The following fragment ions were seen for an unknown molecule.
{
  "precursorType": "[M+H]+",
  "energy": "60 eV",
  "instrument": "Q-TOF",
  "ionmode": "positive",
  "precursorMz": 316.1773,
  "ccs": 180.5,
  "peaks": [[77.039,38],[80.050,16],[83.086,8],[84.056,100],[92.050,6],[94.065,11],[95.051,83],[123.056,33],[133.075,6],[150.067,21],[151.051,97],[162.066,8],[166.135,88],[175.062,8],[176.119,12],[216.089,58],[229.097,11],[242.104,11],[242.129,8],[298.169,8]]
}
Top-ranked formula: C16H21N5O2. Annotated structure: Cc1n[nH]c(=O)c(C(=O)Nc2cc(C3CCCCC3)[nH]n2)c1C.
